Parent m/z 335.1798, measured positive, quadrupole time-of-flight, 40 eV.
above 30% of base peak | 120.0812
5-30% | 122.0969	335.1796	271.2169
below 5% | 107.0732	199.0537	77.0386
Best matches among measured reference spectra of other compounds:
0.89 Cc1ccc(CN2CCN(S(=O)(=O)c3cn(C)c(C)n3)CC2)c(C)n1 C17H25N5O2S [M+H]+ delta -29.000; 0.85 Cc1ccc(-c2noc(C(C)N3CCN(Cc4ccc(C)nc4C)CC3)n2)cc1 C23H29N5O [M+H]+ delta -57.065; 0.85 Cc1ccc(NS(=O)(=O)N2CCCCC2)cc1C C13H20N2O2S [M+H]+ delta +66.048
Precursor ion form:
[M+H]+
How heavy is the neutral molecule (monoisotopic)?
334.1715
What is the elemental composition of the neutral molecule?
C18H26N2O2S
Q: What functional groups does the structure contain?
sulfonamide, pyridine
What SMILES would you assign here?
Cc1ccc(CN2C3CC4CCC3(CS2(=O)=O)C4(C)C)c(C)n1
